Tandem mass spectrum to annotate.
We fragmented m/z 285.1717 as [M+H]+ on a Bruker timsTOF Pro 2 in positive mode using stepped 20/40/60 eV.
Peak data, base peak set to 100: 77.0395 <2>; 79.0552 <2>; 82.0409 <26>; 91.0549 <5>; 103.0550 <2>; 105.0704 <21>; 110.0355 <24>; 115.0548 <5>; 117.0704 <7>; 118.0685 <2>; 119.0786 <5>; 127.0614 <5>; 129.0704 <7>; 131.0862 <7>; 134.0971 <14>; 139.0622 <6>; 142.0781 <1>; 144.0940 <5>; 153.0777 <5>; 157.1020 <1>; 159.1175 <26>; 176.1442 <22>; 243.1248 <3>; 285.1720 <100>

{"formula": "C16H20N4O", "smiles": "CC1CC(c2ccc(C)cc2)CN1C(=O)Cc1nc[nH]n1"}
